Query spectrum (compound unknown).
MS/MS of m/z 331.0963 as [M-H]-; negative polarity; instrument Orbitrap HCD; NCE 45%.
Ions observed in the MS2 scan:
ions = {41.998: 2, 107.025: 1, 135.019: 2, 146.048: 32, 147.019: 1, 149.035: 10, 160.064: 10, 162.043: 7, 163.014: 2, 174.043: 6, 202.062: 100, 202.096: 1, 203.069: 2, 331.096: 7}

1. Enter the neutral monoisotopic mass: 332.1040
2. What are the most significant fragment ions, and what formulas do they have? 202.062 C10H8N3O2-
3. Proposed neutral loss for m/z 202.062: C6H8ClN
4. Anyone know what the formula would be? C16H17ClN4O2
5. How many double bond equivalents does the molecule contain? 10
6. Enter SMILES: CN(Cc1cc(Cl)cn1C)C(=O)c1ccc2[nH]c(=O)n(C)c2c1
